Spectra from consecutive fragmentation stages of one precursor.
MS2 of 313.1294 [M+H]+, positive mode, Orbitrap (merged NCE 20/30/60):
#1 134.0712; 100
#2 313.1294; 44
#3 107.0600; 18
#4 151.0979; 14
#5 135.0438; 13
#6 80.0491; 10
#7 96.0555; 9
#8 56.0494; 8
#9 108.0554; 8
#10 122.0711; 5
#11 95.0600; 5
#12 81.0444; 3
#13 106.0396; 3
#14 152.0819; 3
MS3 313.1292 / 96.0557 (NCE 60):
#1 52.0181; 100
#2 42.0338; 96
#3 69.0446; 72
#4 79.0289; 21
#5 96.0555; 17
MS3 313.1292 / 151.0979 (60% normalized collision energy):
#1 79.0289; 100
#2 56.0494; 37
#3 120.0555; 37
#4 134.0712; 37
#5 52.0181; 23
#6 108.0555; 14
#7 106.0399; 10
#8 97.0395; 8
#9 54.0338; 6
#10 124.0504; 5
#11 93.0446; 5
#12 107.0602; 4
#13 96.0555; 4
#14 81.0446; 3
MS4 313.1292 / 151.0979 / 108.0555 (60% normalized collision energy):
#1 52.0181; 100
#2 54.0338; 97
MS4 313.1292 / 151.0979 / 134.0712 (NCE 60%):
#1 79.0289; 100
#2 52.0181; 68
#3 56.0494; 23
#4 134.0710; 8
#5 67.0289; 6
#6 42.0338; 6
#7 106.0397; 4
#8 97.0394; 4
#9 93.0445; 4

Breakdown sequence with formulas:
C16H17N4O3+, minus C12H11NO3 gives C4H6N3+
C16H17N4O3+, minus C9H6O3 gives C7H11N4+, minus C2H5N gives C5H6N3+
C16H17N4O3+, minus C9H6O3 gives C7H11N4+, minus H3N gives C7H8N3+
formula: C16H16N4O3
smiles: O=C(Cc1ccc2c(c1)OCO2)N1CC(Nc2ccncn2)C1
